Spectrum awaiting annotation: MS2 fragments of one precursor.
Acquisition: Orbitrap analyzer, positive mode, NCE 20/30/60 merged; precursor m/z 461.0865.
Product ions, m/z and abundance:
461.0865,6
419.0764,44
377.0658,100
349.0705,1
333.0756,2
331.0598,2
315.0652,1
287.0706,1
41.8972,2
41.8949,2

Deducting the [M+H]+ adduct from the precursor gives 461.0865 - 1.0073 = 460.0792 Da.
For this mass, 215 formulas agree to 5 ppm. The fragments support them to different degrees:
C19H9FN10O4 0.0 ppm, 97%
C23H18F2O6S 0.0 ppm, 97%
C17H17F5O9 -0.1 ppm, 97%
C11H10F6N10O4 +0.3 ppm, 97%
C25H16O9 -0.5 ppm, 97%
Fragment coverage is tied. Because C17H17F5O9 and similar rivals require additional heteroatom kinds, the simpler C25H16O9 is chosen (-0.5 ppm; RDBE 18).
Main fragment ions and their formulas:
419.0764 C23H15O8+, loss of ketene (C2H2O)
377.0658 C21H13O7+, loss of C4H4O2
We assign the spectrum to 5-Carboxyfluorescein diacetate, formula C25H16O9, SMILES CC(=O)Oc1ccc2c(c1)Oc1cc(OC(C)=O)ccc1C21OC(=O)c2cc(C(=O)O)ccc21.
Based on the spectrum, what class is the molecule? 1-benzopyrans
